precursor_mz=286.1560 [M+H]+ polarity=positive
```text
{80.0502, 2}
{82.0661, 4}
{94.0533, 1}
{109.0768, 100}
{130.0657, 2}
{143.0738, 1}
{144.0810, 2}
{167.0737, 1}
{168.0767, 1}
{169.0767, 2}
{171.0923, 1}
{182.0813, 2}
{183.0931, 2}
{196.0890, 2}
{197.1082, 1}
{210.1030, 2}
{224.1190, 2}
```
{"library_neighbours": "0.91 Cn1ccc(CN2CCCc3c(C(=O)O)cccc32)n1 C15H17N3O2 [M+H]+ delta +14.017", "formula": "C16H19N3O2", "fragments": "109.0768 C6H9N2+", "smiles": "Cc1cc(CN2CCCc3c(C(=O)O)cccc32)nn1C", "name": "1-[(1,5-dimethyl-1H-pyrazol-3-yl)methyl]-1,2,3,4-tetrahydroquinoline-5-carboxylic acid", "instrument": "Bruker timsTOF Pro 2", "collision_energy": "60 eV"}
